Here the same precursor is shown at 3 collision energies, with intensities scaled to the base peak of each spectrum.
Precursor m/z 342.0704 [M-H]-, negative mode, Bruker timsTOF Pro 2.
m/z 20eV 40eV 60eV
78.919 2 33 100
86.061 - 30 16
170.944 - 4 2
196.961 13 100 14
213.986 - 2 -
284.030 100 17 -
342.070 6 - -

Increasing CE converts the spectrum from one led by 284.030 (C12H15BrNO2-) to one led by 78.919 (Br-).
1. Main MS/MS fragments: 284.030 C12H15BrNO2-; 196.961 C8H6BrO-; 86.061 C4H8NO-; 78.919 Br-
2. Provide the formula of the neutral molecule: C15H22BrNO3
3. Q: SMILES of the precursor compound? CC(C)C(=O)NC(C)c1ccc(Br)cc1OCCCO
